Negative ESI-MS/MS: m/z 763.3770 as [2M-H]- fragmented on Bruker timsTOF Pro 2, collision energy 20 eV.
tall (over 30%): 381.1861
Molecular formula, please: C19H30N2O4S
